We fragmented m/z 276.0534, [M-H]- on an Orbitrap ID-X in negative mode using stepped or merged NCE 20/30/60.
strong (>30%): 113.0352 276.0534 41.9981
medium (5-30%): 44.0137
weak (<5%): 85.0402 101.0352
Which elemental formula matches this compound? C13H12ClN3O2
Which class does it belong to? Azolidines / Imidazolidines
Functional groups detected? imide, urea, benzene ring, indole, aryl chloride
Compound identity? Necrostatin 2
Best-matching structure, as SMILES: c1(Cl)cccc2c(CC3NC(=O)N(C)C3=O)c[nH]c12
